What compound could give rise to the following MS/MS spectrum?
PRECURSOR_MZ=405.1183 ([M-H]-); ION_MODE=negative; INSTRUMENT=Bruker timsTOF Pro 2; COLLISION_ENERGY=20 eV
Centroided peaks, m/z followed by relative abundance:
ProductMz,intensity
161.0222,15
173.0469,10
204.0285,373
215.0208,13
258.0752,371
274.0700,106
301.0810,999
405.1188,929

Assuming [M-H]-, what neutral mass results? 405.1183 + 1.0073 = 406.1256 Da.
Of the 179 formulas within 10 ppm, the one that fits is C19H17F3N4O3 (+0.7 ppm, RDBE 12).
Peak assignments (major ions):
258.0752 C12H11F3NO2-, loss of C7H5N3O
204.0285 C8H5F3NO2-, loss of C11H11N3O
Proposed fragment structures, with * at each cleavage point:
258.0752 *C(NC(=O)c1ccc(OC(F)(F)F)cc1)C(C)C
204.0285 *NC(=O)c1ccc(OC(F)(F)F)cc1
Thus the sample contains N-{2-methyl-1-[3-(pyridin-4-yl)-1,2,4-oxadiazol-5-yl]propyl}-4-(trifluoromethoxy)benzamide (C19H17F3N4O3), drawn as CC(C)C(NC(=O)c1ccc(OC(F)(F)F)cc1)c1nc(-c2ccncc2)no1.
